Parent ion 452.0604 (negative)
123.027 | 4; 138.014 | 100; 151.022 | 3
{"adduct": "[M-H]-", "neutral_mass": "453.0680", "candidate_formulas": "C16H11ClF3N9O2 (+0.1 ppm), C24H9F2N5O3 (+0.7 ppm), C21H18F3NO3S2 (-0.8 ppm), C27H11N5OS (-1.7 ppm), C11H19ClF6N3O5P (+4.8 ppm); 175 CHNOPSFCl formulas within 5 ppm", "formula": "C21H18F3NO3S2", "fragments": "138.014 C7H6OS-, 123.027 C7H7S-", "class": "Benzene and substituted derivatives / Phenoxyacetic acid derivatives", "smiles": "Cc1cc(SCc2sc(-c3ccc(C(F)(F)F)cc3)nc2C)ccc1OCC(=O)O", "instrument": "Orbitrap ID-X", "collision_energy": "60% (normalized)"}
